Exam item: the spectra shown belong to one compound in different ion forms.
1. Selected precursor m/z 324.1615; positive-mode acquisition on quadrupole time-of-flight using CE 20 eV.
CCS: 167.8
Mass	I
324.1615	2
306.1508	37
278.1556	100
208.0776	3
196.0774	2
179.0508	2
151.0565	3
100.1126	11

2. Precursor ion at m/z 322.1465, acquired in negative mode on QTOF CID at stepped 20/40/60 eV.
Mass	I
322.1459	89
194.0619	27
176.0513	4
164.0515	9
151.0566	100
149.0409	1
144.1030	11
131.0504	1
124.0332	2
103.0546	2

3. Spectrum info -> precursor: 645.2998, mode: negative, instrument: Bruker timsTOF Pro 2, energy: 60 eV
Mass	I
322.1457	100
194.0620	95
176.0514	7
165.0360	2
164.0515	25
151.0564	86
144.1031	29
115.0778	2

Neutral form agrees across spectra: 323.1542 from 324.1615 as [M+H]+; 323.1538 from 322.1465 as [M-H]-; 323.1535 from 645.2998 as [2M-H]-.
FORMULA	C17H22FNO4
FRAGMENTS	from the [M-H]- precursor, 194.0619 C10H9FNO2-, 176.0513 C10H7FNO-, 164.0515 C9H7FNO-, 151.0566 C9H8FO-, 144.1030 C7H14NO2-
SMILES	CCC(CC)(CNC(=O)C1COc2cc(F)ccc2C1)C(=O)O
